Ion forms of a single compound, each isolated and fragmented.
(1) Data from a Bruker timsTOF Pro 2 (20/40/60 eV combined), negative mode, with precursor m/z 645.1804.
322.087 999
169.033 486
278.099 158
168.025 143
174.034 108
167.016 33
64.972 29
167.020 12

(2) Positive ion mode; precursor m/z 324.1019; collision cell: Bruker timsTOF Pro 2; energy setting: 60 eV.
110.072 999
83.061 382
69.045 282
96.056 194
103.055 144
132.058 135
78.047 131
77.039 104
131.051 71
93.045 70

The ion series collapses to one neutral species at 323.0938 from 645.1804 as [2M-H]-; 323.0946 from 324.1019 as [M+H]+.
Formula	C14H17N3O4S
Fragments	from the [2M-H]- precursor, 322.087 C14H16N3O4S-; 174.034 C5H8N3O2S-; 169.033 C8H9O2S-
Smiles	c1(S(=O)(=O)N(C)c2cnn(C)c2)ccc(CC)c(C(=O)O)c1
